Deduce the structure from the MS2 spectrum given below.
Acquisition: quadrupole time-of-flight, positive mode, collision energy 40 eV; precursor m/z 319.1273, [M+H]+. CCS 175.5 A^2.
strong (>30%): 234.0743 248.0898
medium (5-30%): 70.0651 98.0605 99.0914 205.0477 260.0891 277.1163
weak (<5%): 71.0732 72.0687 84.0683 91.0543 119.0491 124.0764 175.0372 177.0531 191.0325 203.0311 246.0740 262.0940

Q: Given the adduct [M+H]+, what is the neutral mass? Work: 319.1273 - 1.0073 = 318.1200 Da.
formula_candidates=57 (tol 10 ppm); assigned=C14H17F3N2O3; error=+2.8 ppm; rdbe=6
Taking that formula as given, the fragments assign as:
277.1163 C12H16F3N2O2+, loss of C2H2O
260.0891 C12H13F3NO2+, loss of C2H5NO
248.0898 C11H13F3NO2+, loss of C3H5NO
234.0743 C10H11F3NO2+, loss of C4H7NO
205.0477 C9H8F3O2+, loss of C5H10N2O
99.0914 C5H11N2+, loss of C9H7F3O3
98.0605 C5H8NO+, loss of C9H10F3NO2
Fragmentation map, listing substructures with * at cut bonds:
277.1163 *CN(CCN*)CCOc1ccc(OC(F)(F)F)cc1
205.0477 *CCOc1ccc(OC(F)(F)F)cc1
98.0605 *CCNC(=O)CC*
The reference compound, O=C1CCN(CCOc2ccc(OC(F)(F)F)cc2)CCN1, has the formula C14H17F3N2O3.
